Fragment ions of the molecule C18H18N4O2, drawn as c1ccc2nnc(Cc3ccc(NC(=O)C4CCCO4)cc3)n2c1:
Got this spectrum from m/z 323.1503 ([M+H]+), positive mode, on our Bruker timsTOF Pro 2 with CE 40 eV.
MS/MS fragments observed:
strong (>30%): 106.0655 132.0559
medium (5-30%): 71.0496 93.0453 225.1136 295.1556 323.1505
weak (<5%): 78.0345 120.0561 235.0979 251.0928
